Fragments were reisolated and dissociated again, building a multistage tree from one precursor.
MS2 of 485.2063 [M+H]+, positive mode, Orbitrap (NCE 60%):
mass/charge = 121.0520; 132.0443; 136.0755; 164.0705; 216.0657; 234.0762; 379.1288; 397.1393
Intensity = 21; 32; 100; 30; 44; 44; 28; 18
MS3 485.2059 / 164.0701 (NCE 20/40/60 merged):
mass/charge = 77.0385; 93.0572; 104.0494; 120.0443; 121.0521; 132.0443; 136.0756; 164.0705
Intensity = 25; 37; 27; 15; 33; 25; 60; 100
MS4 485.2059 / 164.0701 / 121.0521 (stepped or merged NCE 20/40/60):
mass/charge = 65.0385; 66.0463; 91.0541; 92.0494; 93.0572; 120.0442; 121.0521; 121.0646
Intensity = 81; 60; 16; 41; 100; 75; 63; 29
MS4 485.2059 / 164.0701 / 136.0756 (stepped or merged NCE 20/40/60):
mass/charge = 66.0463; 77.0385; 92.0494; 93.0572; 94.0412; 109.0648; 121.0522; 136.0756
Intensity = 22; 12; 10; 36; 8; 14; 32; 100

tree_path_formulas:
C29H29N2O5+, minus C20H19NO3 gives C9H10NO2+, minus C2H3O gives C7H7NO+
C29H29N2O5+, minus C20H19NO3 gives C9H10NO2+, minus CO gives C8H10NO+
FORMULA: C29H28N2O5
SMILES: CCOc1ccc2c(c1)c(=O)c(C(=O)c1ccc(CC)cc1)cn2CC(=O)Nc1ccccc1OC
